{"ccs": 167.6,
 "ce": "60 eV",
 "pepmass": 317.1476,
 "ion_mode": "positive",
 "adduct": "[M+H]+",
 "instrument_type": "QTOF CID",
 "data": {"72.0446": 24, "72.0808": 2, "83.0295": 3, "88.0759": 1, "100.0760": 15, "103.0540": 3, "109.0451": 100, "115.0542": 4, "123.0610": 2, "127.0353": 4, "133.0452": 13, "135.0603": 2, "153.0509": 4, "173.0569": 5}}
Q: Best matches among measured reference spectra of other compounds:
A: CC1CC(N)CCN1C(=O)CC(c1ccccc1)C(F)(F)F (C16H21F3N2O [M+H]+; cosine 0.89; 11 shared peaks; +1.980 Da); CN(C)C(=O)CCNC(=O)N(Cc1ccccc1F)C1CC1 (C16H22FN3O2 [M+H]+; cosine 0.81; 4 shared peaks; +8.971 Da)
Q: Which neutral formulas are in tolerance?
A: C10H25FN4O2S2 (+0.1 ppm), C15H19F3N2O2 (+1.5 ppm), C11H21N6O3P (-3.0 ppm), C14H24ClF3O2 (-4.3 ppm); 43 CHNOPSFCl formulas within 10 ppm
Q: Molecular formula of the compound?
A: C15H19F3N2O2
Q: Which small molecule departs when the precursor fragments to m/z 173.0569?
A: C6H12N2O2
Q: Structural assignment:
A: CN(C)C(=O)CCNC(=O)CC(c1ccccc1)C(F)(F)F
